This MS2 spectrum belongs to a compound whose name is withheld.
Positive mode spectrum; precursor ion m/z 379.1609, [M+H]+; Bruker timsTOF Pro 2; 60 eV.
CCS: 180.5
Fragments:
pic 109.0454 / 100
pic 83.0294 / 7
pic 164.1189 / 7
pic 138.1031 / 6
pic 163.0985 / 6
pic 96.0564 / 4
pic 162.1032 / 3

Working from [M+H]+: M = 379.1609 - 1.0073 = 378.1536 Da.
Mass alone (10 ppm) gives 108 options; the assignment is C18H23FN4O2S, error +2.8 ppm, RDBE 9.
Fragment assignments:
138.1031 C7H12N3+, loss of C11H12FNO2S
109.0454 C7H6F+, loss of C11H18N4O2S; fluorobenzyl
Fragment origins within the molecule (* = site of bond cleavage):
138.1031 *c1nnc2n1CCCCC2
109.0454 *Cc1ccc(F)cc1
Record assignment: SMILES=O=S(=O)(Cc1ccc(F)cc1)N1CCCC1c1nnc2n1CCCCC2; formula=C18H23FN4O2S
